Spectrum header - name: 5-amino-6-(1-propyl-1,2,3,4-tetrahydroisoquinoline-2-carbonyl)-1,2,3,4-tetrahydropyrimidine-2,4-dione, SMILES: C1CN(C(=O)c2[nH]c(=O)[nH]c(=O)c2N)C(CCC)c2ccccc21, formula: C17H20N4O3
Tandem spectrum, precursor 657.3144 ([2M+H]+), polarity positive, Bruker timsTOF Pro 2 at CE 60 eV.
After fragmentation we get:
117.0713; 100.0% "C9H9+" / 126.0317; 16.4% "C4H4N3O2+" / 131.0831; 5.1% / 154.0260; 29.9% "C5H4N3O3+" / 159.1175; 82.6% "C12H15+" / 176.1441; 64.4% "C12H18N+" / 181.0349; 8.1% / 287.1150; 4.4% / 312.1326; 4.7%
CCS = 263.2
